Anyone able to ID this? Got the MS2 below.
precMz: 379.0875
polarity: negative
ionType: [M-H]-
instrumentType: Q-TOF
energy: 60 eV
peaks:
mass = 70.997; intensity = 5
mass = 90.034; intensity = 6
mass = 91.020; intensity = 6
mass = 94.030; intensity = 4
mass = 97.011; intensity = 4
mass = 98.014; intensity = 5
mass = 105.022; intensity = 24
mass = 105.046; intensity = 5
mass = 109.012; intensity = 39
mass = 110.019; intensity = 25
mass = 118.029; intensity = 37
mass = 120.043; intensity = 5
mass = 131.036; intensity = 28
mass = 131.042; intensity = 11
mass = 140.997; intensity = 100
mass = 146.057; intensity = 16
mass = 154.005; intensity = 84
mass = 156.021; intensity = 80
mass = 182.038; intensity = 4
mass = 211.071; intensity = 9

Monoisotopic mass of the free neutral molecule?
380.0961
What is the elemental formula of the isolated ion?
C18H20ClN2O3S-
Which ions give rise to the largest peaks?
182.038 C9H9ClNO-; 156.021 C7H7ClNO-; 154.005 C7H5ClNO-; 118.029 C7H4NO-; 110.019 C6H6S-; 109.012 C6H5S-; 91.020 C6H3O-; 90.034 C6H4N-
Determine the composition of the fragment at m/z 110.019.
C6H6S-
Which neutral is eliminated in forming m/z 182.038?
C9H11NO2S
So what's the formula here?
C18H21ClN2O3S
Calculate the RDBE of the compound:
9
Substructure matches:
carboxylic acid; methoxy; tertiary amine; aniline nitrogen; benzene ring; piperazine; thiophene
Proper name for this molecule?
4-{[4-(2-chloro-5-methoxyphenyl)piperazin-1-yl]methyl}-5-methylthiophene-2-carboxylic acid
Please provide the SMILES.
c1(N2CCN(Cc3cc(C(=O)O)sc3C)CC2)cc(OC)ccc1Cl
